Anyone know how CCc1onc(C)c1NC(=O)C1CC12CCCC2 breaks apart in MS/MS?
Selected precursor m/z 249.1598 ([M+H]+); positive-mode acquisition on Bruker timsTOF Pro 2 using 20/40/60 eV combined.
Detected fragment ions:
No.	m/z	intensidad
1	77.039	10
2	79.055	16
3	81.071	6
4	91.055	3
5	93.070	4
6	95.086	39
7	100.076	2
8	105.071	9
9	110.061	4
10	123.081	100
11	127.087	4
12	249.161	5
Ion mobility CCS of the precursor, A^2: 164.2
